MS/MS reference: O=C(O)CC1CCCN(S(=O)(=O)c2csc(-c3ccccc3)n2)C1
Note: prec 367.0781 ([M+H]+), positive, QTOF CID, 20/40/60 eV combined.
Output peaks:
<pre>
367.0797 <1000>
160.0220 <661>
349.0686 <371>
121.0111 <338>
162.0374 <254>
104.0500 <210>
223.9835 <196>
134.0189 <111>
269.1117 <109>
176.0164 <87>
142.0866 <57>
96.0809 <57>
</pre>
Collision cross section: 180.4
